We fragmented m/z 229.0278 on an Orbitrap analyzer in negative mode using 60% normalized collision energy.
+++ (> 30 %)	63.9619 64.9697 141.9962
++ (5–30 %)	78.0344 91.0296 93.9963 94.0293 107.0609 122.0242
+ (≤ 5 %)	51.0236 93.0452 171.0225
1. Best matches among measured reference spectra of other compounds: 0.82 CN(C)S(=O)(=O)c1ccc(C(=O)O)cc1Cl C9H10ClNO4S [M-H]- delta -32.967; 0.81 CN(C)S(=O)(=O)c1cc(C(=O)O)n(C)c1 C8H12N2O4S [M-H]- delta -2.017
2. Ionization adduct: [M-H]-
3. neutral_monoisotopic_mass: 230.0361
4. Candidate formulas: C11H6F4O (-1.7 ppm), C10H11ClO4 (+2.1 ppm), C8H13ClF2OS (+3.1 ppm), C6H12F2N2OS2 (-3.6 ppm), C8H10N2O4S (-4.6 ppm); 14 CHNOPSFCl formulas within 5 ppm
5. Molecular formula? C8H10N2O4S
6. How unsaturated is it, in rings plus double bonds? 5
7. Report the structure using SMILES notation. CN(CC(=O)O)S(=O)(=O)c1cccnc1
